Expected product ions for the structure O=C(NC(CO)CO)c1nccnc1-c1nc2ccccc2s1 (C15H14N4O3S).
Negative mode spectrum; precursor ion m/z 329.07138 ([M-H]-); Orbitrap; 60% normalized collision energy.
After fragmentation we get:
large, over 30%: m/z 41.99806,134.00637
medium, 5 to 30%: m/z 57.97516,86.02420
